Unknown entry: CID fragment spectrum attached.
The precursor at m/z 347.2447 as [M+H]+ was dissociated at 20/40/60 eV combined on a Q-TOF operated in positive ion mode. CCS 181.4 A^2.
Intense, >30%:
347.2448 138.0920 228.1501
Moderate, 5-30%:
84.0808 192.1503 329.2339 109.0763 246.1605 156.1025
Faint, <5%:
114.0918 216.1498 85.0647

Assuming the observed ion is [M+H]+, M is 347.2447 - 1.0073 = 346.2374 Da.
A 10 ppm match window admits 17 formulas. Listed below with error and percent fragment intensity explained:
C19H30N4O2 +1.6 ppm, 100%
C17H35N2O3P -3.2 ppm, 100%
C12H27FN10O +6.0 ppm, 100%
Tied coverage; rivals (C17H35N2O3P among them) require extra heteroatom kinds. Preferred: C19H30N4O2, +1.6 ppm, RDBE 7.
Observed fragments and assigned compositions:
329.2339 C19H29N4O+, loss of water (H2O)
246.1605 C14H20N3O+, loss of C5H11NO
228.1501 C14H18N3+, loss of C5H13NO2
192.1503 C11H18N3+, loss of C8H13NO2
156.1025 C8H14NO2+, loss of C11H17N3
138.0920 C8H12NO+, loss of C11H19N3O
114.0918 C6H12NO+, loss of C13H19N3O
109.0763 C6H9N2+, loss of C13H22N2O2
84.0808 C5H10N+, loss of C14H21N3O2
Annotation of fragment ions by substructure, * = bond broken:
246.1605 *CCC(=O)N1CCCC1CNc1cccc(C)n1
192.1503 *N1CCCC1CNc1cccc(C)n1
156.1025 *C(=O)CCNC(=O)C(C)(C)C
138.0920 *CCC(=O)N1CCCC1C*
So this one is 2,2-dimethyl-N-[3-(2-{[(6-methylpyridin-2-yl)amino]methyl}pyrrolidin-1-yl)-3-oxopropyl]propanamide, C19H30N4O2, with SMILES C(Nc1cccc(C)n1)C1CCCN1C(=O)CCNC(=O)C(C)(C)C.
